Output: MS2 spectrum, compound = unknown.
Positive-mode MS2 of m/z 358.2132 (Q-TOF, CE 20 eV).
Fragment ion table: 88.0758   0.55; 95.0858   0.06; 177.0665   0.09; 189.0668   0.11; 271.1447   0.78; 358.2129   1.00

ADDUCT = [M+H]+
PRECURSOR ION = C20H28N3O3+
NEUTRAL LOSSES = C4H9NO (morpholine) to 271.1447
FORMULA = C20H27N3O3
GROUPS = amide, tertiary amine, nitrile, benzene ring, morpholine
NAME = 2-(2-cyanophenoxy)-N-{[1-(morpholin-4-yl)cyclohexyl]methyl}acetamide
SMILES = N#Cc1ccccc1OCC(=O)NCC1(N2CCOCC2)CCCCC1
